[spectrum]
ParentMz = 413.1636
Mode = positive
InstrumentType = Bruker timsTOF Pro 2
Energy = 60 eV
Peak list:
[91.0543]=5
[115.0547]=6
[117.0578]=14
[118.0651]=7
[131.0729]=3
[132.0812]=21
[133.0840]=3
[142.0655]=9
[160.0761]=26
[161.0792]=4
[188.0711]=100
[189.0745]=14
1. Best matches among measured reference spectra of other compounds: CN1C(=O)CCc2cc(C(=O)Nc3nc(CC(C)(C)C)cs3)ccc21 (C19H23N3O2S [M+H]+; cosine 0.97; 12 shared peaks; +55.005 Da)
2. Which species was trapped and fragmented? [M+H]+
3. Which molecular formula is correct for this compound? C23H25ClN2O3
4. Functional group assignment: amide, lactam, benzene ring, aryl chloride
5. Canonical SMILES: CN1C(=O)CCc2cc(C(=O)NCC3(c4ccccc4Cl)CCOCC3)ccc21
